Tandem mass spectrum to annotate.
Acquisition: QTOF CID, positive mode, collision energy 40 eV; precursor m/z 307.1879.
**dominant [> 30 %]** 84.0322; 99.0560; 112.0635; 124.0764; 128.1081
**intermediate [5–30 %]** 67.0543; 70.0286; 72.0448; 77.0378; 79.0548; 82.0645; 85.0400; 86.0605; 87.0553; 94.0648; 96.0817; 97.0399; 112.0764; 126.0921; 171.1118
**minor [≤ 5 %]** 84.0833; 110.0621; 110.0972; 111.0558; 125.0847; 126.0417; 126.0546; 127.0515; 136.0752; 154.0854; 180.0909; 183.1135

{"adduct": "[M+H]+", "formula": "C14H22N6O2", "smiles": "O=C(NCc1nnnn1CC1CC1)N1CCOCC1C1CC1"}
